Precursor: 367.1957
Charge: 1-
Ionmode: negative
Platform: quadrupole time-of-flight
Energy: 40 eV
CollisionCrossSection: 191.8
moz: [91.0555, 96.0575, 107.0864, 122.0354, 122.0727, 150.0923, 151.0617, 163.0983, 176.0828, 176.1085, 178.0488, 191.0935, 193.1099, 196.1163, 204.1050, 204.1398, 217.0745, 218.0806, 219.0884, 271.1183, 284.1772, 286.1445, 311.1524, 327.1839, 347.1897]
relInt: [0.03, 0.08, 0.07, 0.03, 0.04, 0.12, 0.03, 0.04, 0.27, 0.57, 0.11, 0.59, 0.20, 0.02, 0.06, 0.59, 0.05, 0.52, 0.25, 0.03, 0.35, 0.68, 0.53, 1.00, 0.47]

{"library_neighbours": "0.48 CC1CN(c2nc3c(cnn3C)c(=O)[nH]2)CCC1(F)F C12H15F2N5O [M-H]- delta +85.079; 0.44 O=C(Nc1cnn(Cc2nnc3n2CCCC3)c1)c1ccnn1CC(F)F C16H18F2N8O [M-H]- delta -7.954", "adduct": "[M-H]-", "neutral_mass": "368.2024", "candidate_formulas": "C13H32N6O2S2 (+0.4 ppm), C18H26F2N4O2 (+1.6 ppm), C22H34Cl2 (-2.1 ppm), C21H25FN4O (+4.7 ppm); 49 CHNOPSFCl formulas within 10 ppm", "formula": "C18H26F2N4O2", "fragments": "327.1839 C18H23N4O2-, 311.1524 C17H19N4O2-, 204.1398 C13H18NO-, 191.0935 C9H11N4O-, 176.1085 C11H14NO-", "smiles": "CC1CC(NC(=O)C2CC(F)(F)CCC2(C)C)C(=O)N1c1cnn(C)c1"}
